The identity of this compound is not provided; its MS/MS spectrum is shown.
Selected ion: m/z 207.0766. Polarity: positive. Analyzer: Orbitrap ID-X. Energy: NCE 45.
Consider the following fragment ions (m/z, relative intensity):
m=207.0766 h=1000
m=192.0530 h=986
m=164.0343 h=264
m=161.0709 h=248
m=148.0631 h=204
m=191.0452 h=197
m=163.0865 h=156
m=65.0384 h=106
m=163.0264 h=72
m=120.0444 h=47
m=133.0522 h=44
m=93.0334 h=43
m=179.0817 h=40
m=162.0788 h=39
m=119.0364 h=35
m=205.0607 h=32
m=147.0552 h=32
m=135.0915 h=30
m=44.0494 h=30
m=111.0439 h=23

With [M+H]+ as the ion type, we get M = 207.0766 - 1.0073 = 206.0693.
How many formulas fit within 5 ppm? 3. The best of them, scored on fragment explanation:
C10H10N2O3 +0.9 ppm, 100%
C8H12F2N2S +1.9 ppm, 65%
C7H11FN2O4 -4.7 ppm, 6%
m/z 161.0709 is explained by C10H10N2O3 as C9H9N2O+; no subformula of C8H12F2N2S matches it.
In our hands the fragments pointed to C10H10N2O3: +0.9 ppm, RDBE 7.
Working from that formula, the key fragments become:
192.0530 C9H8N2O3+, loss of a methyl radical (CH3)
191.0452 C9H7N2O3+, loss of CH4
164.0343 C8H6NO3+, loss of C2H5N
163.0865 C9H11N2O+, loss of carbon dioxide (CO2)
163.0264 C8H5NO3+, loss of C2H6N
161.0709 C9H9N2O+, loss of formic acid (or H2O + CO) (CH2O2)
148.0631 C8H8N2O+, loss of C2H3O2
Result: 2-(dimethylamino)-1,3-benzoxazole-5-carboxylic acid | C10H10N2O3 | CN(C)c1nc2cc(C(=O)O)ccc2o1
